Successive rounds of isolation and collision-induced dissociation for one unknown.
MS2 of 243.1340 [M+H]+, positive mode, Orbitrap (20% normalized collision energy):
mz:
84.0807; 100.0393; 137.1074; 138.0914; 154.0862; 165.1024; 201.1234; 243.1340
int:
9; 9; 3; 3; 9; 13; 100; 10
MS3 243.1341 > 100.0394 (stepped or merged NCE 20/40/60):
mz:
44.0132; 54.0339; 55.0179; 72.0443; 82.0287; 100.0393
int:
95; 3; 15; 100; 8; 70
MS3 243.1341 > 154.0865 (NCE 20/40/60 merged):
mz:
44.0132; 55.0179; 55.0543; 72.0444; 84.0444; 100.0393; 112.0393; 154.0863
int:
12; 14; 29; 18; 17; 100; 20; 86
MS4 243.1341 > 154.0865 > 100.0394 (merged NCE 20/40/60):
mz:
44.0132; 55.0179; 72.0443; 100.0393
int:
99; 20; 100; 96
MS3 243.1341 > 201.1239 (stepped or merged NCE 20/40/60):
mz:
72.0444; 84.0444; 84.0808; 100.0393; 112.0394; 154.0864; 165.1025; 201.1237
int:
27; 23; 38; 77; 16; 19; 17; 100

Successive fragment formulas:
C11H19N2O4+ -(C7H13NO2)-> C4H6NO2+
C11H19N2O4+ -(C3H7NO2)-> C8H12NO2+ -(C4H6)-> C4H6NO2+
C11H19N2O4+ -(C2H2O)-> C9H17N2O3+
Q: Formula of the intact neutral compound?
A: C11H18N2O4
Q: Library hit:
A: UNII-73HDP58ZFK
Q: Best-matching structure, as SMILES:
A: N1(CCCCCN(O)C(C)=O)C(=O)CCC1=O
